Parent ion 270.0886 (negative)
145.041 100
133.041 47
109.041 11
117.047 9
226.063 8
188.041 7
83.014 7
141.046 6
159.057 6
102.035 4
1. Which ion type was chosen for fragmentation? [M-H]-
2. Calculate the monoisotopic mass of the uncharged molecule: 271.0957
3. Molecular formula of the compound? C14H13N3O3
4. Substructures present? amide; lactam; benzene ring
5. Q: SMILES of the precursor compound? Cc1noc(C)c1C(=O)N1CC(=O)Nc2ccccc21
6. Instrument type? Bruker timsTOF Pro 2
7. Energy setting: 40 eV
8. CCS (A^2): 159.4
